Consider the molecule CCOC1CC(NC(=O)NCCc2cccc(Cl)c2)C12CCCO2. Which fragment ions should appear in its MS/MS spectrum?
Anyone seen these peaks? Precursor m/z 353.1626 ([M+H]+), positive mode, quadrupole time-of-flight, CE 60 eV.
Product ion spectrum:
67.042:0.023 C4H5N+|77.039:0.176 C6H5+|79.055:0.446 C6H7+|80.050:1.000 C5H6N+|81.034:0.069 C5H5O+|81.071:0.585 C6H9+|82.066:0.475 C5H8N+|83.050:0.035 C5H7O+|85.029:0.075 C4H5O2+|91.055:0.071 C7H7+|93.058:0.252 C6H7N+|103.055:0.353 C8H7+|108.081:0.186 C7H10N+|109.065:0.070 C7H9O+|139.031:0.227 C8H8Cl+
